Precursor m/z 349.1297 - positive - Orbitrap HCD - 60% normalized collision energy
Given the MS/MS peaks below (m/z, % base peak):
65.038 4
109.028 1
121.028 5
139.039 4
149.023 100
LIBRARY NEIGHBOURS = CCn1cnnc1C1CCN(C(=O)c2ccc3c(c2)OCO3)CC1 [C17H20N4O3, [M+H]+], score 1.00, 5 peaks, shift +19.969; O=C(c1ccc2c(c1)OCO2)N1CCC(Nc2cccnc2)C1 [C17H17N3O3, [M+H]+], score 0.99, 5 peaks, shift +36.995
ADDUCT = [M+H]+
FORMULA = C19H16N4O3
SMILES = O=C(c1ccc2c(c1)OCO2)N1CCn2c(nnc2-c2ccccc2)C1
